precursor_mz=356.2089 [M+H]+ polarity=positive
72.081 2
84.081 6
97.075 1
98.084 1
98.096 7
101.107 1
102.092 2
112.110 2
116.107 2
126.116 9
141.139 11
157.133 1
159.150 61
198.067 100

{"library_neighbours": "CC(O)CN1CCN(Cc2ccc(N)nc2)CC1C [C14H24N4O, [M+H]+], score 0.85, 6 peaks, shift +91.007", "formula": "C19H25N5O2", "fragments": "198.067 C11H8N3O+; 159.150 C8H19N2O+; 141.139 C8H17N2+; 126.116 C7H14N2+; 98.096 C6H12N+; 84.081 C5H10N+", "name": "4-(2-hydroxypropyl)-2-methyl-N-(2-phenylpyrimidin-5-yl)piperazine-1-carboxamide", "smiles": "CC(O)CN1CCN(C(=O)Nc2cnc(-c3ccccc3)nc2)C(C)C1", "instrument": "Bruker timsTOF Pro 2", "collision_energy": "40 eV", "ccs": "195.6"}
